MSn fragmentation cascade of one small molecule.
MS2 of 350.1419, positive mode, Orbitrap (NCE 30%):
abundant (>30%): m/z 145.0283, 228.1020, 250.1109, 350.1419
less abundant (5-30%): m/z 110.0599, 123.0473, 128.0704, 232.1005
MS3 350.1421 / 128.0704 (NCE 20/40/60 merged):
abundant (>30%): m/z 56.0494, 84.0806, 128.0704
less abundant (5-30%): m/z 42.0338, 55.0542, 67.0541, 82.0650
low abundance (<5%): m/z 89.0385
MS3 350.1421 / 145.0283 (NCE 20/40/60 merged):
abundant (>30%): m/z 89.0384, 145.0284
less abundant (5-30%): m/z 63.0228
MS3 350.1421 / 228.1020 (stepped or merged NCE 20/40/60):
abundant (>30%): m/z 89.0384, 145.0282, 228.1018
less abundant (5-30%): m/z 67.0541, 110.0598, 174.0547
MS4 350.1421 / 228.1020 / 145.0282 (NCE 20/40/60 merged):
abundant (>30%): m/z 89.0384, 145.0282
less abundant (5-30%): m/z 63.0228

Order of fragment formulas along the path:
C18H24NO4S+, minus C9H19NO2S gives C9H5O2+
C18H24NO4S+, minus C4H10O2S gives C14H14NO2+, minus C5H9N gives C9H5O2+
ADDUCT	[M+H]+
FORMULA	C18H23NO4S
SMILES	C1(S(=O)(=O)CC(C)C)CCCN(C(=O)c2cc3ccccc3o2)C1
